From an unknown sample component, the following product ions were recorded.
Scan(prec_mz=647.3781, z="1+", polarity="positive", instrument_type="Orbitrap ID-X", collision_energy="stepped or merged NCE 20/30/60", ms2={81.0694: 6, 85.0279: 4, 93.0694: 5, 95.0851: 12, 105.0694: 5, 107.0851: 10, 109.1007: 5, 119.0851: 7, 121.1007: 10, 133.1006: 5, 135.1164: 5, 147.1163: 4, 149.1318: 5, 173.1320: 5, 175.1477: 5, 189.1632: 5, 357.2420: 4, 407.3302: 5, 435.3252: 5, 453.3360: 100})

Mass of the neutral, [M+H]+ basis: 647.3781 - 1.0073 = 646.3708 Da
Candidates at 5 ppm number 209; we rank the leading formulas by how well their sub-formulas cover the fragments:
C35H49F3N4O4 +0.4 ppm, 100%
C33H46N10O4 +0.7 ppm, 100%
C36H54O10 -1.4 ppm, 100%
Equal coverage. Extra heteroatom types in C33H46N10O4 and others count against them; C36H54O10 stands (-1.4 ppm, RDBE 10).
With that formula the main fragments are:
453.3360 C30H45O3+, loss of C6H10O7
435.3252 C30H43O2+, loss of C6H12O8
135.1164 C10H15+, loss of C26H40O10
121.1007 C9H13+, loss of C27H42O10
119.0851 C9H11+, loss of C27H44O10
107.0851 C8H11+, loss of C28H44O10
95.0851 C7H11+, loss of C29H44O10
93.0694 C7H9+, loss of C29H46O10
81.0694 C6H9+, loss of C30H46O10
Biosynthetic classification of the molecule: Terpenoids > Triterpenoids > Oleanane triterpenoids
Known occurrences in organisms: Glycyrrhiza uralensis, Glycyrrhiza inflata, Glycyrrhiza glabra
So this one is Monoglucuronylglycyrrhetinic acid, C36H54O10, with SMILES CC1(C(=O)O)CCC2(C)CCC3(C)C(=CC(=O)C4C5(C)CCC(OC6OC(C(=O)O)C(O)C(O)C6O)C(C)(C)C5CCC43C)C2C1.
